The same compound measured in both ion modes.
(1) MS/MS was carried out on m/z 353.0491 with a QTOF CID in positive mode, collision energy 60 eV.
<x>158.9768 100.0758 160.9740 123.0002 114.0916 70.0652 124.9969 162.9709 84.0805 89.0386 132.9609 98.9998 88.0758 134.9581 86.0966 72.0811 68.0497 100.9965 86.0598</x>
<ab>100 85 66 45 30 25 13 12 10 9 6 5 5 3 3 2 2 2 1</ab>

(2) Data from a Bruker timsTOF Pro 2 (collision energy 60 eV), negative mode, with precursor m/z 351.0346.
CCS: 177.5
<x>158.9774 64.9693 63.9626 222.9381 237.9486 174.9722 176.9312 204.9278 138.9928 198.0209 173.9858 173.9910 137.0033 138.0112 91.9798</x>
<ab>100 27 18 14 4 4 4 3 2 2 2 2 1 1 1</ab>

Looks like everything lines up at 352.0418 from 353.0491 as [M+H]+; 352.0419 from 351.0346 as [M-H]- neutral.
- Formula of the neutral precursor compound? C13H18Cl2N2O3S
- MS2 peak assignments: from the [M-H]- precursor, 237.9486 C7H6Cl2NO2S-, 222.9381 C7H5Cl2O2S-, 158.9774 C7H5Cl2-, 64.9693 HO2S-, 63.9626 O2S-
- Proper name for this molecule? 4,5-dichloro-2-methyl-N-[2-(morpholin-4-yl)ethyl]benzene-1-sulfonamide
- Any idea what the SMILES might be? Cc1cc(Cl)c(Cl)cc1S(=O)(=O)NCCN1CCOCC1
